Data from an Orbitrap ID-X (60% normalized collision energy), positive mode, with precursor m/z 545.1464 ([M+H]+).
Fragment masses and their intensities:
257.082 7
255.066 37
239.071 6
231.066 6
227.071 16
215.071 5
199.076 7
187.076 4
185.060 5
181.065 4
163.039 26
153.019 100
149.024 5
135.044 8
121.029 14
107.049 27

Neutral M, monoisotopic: 544.1369. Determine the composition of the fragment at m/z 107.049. C7H7O+. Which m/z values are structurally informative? 107.049 = hydroxybenzyl. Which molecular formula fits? C30H24O10. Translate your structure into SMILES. O=C1c2c(O)cc(O)cc2OC(c2ccc(O)cc2)C1c1c(O)cc(O)c2c1OC(c1ccc(O)cc1)C(O)C2.
